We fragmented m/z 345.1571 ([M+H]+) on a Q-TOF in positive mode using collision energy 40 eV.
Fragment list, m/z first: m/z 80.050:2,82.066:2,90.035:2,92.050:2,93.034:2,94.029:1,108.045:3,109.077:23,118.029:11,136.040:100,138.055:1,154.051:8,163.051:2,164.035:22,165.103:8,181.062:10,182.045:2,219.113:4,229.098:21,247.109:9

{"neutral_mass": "344.1485", "precursor_ion": "C17H21N4O4+", "fragments": "229.098 C13H13N2O2+; 164.035 C8H6NO3+; 136.040 C7H6NO2+; 118.029 C7H4NO+; 109.077 C6H9N2+", "formula": "C17H20N4O4", "rdbe": "10", "groups": "carboxylic acid, amide, pyridine", "smiles": "CCc1nc(C2(NC(=O)c3ccc(C(=O)O)c(C)n3)CCCC2)no1"}
